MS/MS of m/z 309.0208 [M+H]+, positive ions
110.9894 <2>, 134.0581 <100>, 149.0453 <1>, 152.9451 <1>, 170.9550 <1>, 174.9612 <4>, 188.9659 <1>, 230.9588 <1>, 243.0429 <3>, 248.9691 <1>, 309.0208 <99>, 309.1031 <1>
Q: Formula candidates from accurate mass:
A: C12H9ClN4O2S (+0.2 ppm), C7H14FO8PS (+1.4 ppm), C7H9ClF4N4OS (+4.4 ppm), C6H9F4N4O2PS (+5.0 ppm); 40 CHNOPSFCl formulas within 5 ppm
Q: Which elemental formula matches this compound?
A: C12H9ClN4O2S
Q: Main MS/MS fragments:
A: 174.9612 C6H4ClO2S+, 134.0581 C6H6N4+
Q: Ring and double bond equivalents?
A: 10
Q: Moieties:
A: sulfonamide; benzene ring; pyridine; aryl chloride
Q: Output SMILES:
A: O=S(=O)(Nc1cccn2ncnc12)c1ccc(Cl)cc1
Q: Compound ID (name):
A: 4-CHLORO-N-{[1,2,4]TRIAZOLO[1,5-A]PYRIDIN-8-YL}BENZENE-1-SULFONAMIDE
Q: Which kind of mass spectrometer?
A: Orbitrap ID-X
Q: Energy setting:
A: 20% (normalized)
